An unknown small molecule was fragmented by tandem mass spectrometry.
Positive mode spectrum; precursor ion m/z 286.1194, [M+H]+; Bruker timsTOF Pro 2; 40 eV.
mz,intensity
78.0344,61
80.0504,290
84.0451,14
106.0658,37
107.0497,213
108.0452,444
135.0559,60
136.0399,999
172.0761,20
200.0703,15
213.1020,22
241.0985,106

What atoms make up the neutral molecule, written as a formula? C15H15N3O3. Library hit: N-[4-(carbamoylmethyl)phenyl]-1-methyl-2-oxo-1,2-dihydropyridine-4-carboxamide. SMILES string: Cn1ccc(C(=O)Nc2ccc(CC(N)=O)cc2)cc1=O.
